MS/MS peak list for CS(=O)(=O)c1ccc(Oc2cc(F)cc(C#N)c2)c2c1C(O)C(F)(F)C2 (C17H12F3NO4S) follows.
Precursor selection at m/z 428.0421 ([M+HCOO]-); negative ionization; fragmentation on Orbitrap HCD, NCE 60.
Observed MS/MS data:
44.9978 38
63.9620 5 O2S-
78.9854 6 CH3O2S-
136.0200 100 C7H3FNO-
158.0368 6
163.0197 26 C9H4FO2-
263.0387 6
282.0364 10 C16H6F2NO2-
347.0044 4
